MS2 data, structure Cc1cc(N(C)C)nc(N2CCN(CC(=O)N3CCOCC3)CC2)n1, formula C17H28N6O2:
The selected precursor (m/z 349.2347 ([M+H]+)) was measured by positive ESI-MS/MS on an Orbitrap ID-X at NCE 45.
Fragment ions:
153.113 7
179.129 100
205.145 12
234.171 12
